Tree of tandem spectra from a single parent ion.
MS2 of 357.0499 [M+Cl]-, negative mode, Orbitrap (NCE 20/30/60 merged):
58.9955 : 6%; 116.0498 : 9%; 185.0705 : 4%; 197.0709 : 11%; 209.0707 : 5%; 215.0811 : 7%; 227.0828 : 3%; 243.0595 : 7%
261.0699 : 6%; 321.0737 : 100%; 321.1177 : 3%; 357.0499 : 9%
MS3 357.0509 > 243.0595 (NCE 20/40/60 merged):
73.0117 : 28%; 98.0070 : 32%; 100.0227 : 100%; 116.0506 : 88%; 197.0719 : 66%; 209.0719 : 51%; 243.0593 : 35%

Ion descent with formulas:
C15H18ClN2O2S2- -(C2H7ClOS)-> C13H11N2OS-
Q: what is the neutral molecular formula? C15H18N2O2S2
Q: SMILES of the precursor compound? O=C(NCC1(O)CSCCSC1)c1cc2ccccc2[nH]1
